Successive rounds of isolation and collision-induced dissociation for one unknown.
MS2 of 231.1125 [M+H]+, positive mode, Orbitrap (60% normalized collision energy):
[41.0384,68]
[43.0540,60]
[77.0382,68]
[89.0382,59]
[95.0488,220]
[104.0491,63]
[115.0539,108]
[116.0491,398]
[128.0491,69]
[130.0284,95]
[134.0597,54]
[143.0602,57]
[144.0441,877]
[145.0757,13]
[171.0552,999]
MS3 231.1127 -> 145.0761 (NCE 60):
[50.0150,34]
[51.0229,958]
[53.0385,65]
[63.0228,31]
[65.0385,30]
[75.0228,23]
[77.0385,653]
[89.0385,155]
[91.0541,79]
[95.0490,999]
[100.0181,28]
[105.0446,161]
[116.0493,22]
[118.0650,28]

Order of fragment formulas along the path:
C13H15N2O2+ -(C4H6O2)-> C9H9N2+
1. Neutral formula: C13H14N2O2
2. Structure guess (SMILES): O=C(O)c1cnn(C(C)C)c1-c1ccccc1
